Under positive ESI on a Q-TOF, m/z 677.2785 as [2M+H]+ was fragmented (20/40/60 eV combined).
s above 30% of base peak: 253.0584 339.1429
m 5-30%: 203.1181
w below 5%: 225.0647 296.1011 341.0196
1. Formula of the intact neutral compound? C16H17F3N4O
2. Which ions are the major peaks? 339.1429 C16H18F3N4O+; 253.0584 C12H8F3N2O+; 203.1181 C12H15N2O+
3. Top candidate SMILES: n1(Cc2ccc(C(=O)N3CCNCC3)cc2)ccc(C(F)(F)F)n1
4. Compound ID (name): 1-(4-{[3-(trifluoromethyl)-1H-pyrazol-1-yl]methyl}benzoyl)piperazine
